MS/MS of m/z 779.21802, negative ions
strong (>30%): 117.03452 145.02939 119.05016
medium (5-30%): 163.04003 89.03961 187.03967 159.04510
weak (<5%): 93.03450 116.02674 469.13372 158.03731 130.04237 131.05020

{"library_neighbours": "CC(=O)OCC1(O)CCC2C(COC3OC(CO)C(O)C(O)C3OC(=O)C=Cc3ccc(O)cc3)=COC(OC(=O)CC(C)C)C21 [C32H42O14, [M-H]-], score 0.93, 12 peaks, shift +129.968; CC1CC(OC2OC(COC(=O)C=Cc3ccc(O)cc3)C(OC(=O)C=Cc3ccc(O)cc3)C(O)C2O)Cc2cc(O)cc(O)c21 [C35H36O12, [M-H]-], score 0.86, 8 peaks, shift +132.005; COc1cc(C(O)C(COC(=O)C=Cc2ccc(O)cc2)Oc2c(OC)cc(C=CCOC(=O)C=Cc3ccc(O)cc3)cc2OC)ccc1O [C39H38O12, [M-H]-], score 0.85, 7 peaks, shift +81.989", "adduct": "[M-H]-", "formula": "C39H40O17", "precursor_ion": "C39H39O17-", "rdbe": "20", "smiles": "c1(C=CC(=O)OC2C(CO)OC(CO)(OC3OC(COC(=O)C=Cc4ccc(O)cc4)C(O)C(O)C3OC(=O)C=Cc3ccc(O)cc3)C2O)ccc(O)cc1", "name": "Myricadenin A", "instrument": "Orbitrap ID-X, MSn scans merged into one pseudo-MS2", "collision_energy": "merged NCE 20/30/40/60"}
